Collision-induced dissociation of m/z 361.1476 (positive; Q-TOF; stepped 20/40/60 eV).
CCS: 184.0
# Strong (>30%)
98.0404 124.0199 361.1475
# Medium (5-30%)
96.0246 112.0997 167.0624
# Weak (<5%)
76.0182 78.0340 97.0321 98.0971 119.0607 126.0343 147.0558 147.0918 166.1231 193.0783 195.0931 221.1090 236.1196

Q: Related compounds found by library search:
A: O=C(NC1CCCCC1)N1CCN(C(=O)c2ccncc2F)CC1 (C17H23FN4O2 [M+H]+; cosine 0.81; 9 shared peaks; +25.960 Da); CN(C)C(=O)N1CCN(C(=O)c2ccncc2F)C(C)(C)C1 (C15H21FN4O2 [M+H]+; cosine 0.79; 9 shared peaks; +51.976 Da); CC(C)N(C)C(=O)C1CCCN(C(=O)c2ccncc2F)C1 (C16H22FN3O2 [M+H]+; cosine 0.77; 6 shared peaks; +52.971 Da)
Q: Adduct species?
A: [M+H]+
Q: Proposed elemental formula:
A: C18H18F2N4O2
Q: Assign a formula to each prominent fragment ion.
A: 124.0199 C6H3FNO+, 112.0997 C6H12N2+, 98.0404 C5H5FN+, 96.0246 C5H3FN+
Q: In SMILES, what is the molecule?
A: CC1C(C)N(C(=O)c2ccncc2F)CCN1C(=O)c1ccncc1F
